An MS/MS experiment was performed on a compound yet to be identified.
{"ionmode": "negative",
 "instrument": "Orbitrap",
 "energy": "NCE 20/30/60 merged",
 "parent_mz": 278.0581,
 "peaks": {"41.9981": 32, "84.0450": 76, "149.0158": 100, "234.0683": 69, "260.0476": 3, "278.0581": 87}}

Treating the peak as [M-H]- leaves a neutral of 278.0581 + 1.0073 = 279.0654 Da.
17 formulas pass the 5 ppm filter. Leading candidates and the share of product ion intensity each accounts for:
C8H15ClN5O2P +0.7 ppm, 74%
C13H14NO4P -2.4 ppm, 100%
C7H11ClFN7O2 +2.5 ppm, 74%
C14H14ClNO3 -3.0 ppm, 100%
C9H11F2N3O5 -4.7 ppm, 64%
Fragment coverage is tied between C14H14ClNO3 and C13H14NO4P; the assignment is C14H14ClNO3 (-3.0 ppm, RDBE 8).
Candidate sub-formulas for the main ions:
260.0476 C14H11ClNO2-, loss of water (H2O)
234.0683 C13H13ClNO-, loss of carbon dioxide (CO2)
149.0158 C9H6Cl-, loss of C5H7NO3
84.0450 C4H6NO-, loss of C10H7ClO2
41.9981 CNO-, loss of C13H13ClO2; cyanate
Taken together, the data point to 2-[(4-chloro-2,3-dihydro-1H-inden-1-yl)carbamoyl]cyclopropane-1-carboxylic acid (C14H14ClNO3; O=C(O)C1CC1C(=O)NC1CCc2c(Cl)cccc21).
